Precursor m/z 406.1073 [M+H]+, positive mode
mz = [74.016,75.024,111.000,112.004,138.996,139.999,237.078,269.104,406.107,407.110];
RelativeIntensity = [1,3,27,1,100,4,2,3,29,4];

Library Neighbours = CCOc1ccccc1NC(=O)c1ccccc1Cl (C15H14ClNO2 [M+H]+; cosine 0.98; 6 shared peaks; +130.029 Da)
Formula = C21H16ClN5O2
Groups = amide; methoxy; nitrile; benzene ring; aryl chloride
Smiles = COCCn1c(NC(=O)c2ccccc2Cl)c(C#N)c2nc3ccccc3nc21
Instrument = Bruker timsTOF Pro 2
Collision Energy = stepped 20/40/60 eV
Ccs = 195.6
